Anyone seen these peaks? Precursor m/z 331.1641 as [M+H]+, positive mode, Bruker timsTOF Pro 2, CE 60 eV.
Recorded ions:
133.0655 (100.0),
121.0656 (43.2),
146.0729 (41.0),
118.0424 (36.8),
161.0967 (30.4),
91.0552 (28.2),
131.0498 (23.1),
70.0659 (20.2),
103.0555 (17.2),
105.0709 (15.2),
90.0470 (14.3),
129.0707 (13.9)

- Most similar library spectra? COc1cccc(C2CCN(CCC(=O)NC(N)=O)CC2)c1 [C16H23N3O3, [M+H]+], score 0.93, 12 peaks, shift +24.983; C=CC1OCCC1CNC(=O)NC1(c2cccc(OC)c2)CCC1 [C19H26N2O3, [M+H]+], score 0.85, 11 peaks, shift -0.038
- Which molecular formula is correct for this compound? C16H21F3N2O2
- Assign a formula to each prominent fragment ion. 146.0729 C10H10O+; 70.0659 C4H8N+
- Give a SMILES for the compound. FC(F)(F)CNC(=O)CN1CCC(c2cccc(OC)c2)CC1
- Compound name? 2-[4-(3-methoxyphenyl)piperidin-1-yl]-N-(2,2,2-trifluoroethyl)acetamide
